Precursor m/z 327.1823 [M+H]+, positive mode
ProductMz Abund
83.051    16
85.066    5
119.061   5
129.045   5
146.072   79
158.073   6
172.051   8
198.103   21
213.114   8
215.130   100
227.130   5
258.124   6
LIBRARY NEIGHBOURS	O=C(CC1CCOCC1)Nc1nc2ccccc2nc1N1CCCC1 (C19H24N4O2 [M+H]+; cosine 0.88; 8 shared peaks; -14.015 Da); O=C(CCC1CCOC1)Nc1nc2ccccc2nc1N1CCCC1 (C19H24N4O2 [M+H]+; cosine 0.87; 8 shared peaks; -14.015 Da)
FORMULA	C18H22N4O2
RDBE	10
SMILES	CC1CC(C(=O)Nc2nc3ccccc3nc2N2CCCC2)CO1
INSTRUMENT	Bruker timsTOF Pro 2
COLLISION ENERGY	40 eV
CCS	180.0
